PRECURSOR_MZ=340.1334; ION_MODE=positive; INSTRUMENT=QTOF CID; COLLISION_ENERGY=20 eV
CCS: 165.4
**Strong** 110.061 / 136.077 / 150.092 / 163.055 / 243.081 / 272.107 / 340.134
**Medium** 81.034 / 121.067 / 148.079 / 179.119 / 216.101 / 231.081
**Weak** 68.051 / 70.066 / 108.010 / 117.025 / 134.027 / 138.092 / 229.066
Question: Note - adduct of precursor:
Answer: [M+H]+
Question: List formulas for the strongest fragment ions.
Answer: 243.081 C10H15N2O3S+, 136.077 C8H10NO+, 110.061 C6H8NO+
Question: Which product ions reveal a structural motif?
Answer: 70.066 = pyrrolinium (proline/pyrrolidine immonium)
Question: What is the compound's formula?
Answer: C15H21N3O4S
Question: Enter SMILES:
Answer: Cc1noc(C)c1CN(C)S(=O)(=O)N1CCCC1c1ccco1
